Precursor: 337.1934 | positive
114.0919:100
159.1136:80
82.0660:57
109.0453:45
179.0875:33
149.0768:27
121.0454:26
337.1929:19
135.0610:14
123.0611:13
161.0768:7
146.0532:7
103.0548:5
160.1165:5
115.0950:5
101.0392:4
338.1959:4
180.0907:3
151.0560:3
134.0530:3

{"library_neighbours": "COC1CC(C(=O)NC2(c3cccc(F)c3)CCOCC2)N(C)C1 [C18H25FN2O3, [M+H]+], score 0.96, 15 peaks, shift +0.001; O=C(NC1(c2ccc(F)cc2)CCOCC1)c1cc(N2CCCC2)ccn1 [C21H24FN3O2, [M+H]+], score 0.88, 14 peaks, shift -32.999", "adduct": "[M+H]+", "neutral_mass": "336.1849", "candidate_formulas": "C15H26F2N2O4 (+0.2 ppm), C18H25FN2O3 (+3.6 ppm), C11H28N8S2 (-5.1 ppm), C13H23F3N6O (-7.2 ppm); 33 CHNOPSFCl formulas within 10 ppm", "formula": "C18H25FN2O3", "fragments": "179.0875 C11H12FO+; 159.1136 C7H15N2O2+; 149.0768 C10H10F+; 135.0610 C9H8F+; 121.0454 C8H6F+; 114.0919 C6H12NO+; 109.0453 C7H6F+; 82.0660 C5H8N+", "smiles": "COC1CC(C(=O)NC2(c3ccc(F)cc3)CCOCC2)N(C)C1", "name": "(2S,4S)-N-[4-(4-fluorophenyl)oxan-4-yl]-4-methoxy-1-methylpyrrolidine-2-carboxamide", "instrument": "Bruker timsTOF Pro 2", "collision_energy": "stepped 20/40/60 eV", "ccs": "178.9"}
